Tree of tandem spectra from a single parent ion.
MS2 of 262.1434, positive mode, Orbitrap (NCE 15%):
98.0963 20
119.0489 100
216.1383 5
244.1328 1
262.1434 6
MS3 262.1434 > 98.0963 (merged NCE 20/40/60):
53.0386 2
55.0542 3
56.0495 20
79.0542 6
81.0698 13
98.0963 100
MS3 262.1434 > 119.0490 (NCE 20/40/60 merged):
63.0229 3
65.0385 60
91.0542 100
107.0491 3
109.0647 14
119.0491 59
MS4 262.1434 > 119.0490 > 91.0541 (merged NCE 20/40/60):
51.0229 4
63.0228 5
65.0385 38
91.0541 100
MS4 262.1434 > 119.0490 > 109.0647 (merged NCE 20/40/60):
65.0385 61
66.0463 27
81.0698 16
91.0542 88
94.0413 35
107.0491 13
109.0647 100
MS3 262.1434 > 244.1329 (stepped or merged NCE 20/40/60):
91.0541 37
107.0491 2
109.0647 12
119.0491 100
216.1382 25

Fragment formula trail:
C15H20NO3+ -(C9H8O3)-> C6H12N+
C15H20NO3+ -(C7H13NO2)-> C8H7O+ -(CO)-> C7H7+
C15H20NO3+ -(H2O)-> C15H18NO2+
1. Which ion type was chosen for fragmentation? [M+H]+
2. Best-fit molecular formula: C15H19NO3
3. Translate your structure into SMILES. Cc1ccccc1C(=O)NC1(C(=O)O)CCCCC1
